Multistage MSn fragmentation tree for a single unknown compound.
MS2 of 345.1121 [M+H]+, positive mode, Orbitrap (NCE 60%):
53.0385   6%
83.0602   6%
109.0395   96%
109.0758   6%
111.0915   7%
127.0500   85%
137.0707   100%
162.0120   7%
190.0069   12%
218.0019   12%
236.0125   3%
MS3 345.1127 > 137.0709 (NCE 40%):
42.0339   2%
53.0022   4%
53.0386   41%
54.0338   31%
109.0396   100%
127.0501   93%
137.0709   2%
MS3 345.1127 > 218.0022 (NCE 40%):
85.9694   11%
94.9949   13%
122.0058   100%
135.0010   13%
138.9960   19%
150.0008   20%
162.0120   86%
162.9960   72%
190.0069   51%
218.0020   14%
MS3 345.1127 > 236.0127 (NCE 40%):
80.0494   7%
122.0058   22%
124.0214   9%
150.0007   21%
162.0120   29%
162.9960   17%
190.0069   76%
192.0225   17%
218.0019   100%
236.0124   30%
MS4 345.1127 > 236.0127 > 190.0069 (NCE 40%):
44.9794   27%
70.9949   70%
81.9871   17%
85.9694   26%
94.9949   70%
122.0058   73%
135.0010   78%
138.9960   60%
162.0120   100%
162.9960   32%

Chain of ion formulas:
C15H17N6O2S+ -(C8H8N4OS)-> C7H9N2O+
C15H17N6O2S+ -(C6H13N3)-> C9H4N3O2S+
FORMULA	C15H16N6O2S
SMILES	CCn1nc(C)cc1C(=O)Nc1nc(-c2c[nH]c(C(N)=O)c2)cs1
